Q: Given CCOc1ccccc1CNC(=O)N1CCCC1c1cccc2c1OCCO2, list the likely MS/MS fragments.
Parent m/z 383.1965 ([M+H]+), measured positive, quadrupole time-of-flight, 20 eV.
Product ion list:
[113.072: 0.22, 135.081: 1.00, 163.039: 0.32, 206.118: 0.09, 232.097: 0.29, 244.098: 0.04, 366.171: 0.08, 383.197: 0.75]
Collision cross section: 185.2
